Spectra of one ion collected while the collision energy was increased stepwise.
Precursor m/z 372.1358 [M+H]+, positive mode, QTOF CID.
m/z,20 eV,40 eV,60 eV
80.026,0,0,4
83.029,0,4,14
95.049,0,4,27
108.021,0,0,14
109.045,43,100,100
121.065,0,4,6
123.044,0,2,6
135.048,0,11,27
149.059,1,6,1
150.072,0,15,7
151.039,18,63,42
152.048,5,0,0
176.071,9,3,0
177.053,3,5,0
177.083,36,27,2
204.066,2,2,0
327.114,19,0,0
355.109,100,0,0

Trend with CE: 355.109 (C19H16FN2O4+) dominant early, 109.045 (C7H6F+) dominant late.
1. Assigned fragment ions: 355.109 C19H16FN2O4+, 327.114 C18H16FN2O3+, 177.083 C10H10FN2+, 151.039 C8H7O3+, 109.045 C7H6F+, 95.049 C6H7O+
2. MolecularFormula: C19H18FN3O4
3. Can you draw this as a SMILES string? COc1ccc(C(N)=O)c(OC(C)c2nc(Cc3ccc(F)cc3)no2)c1
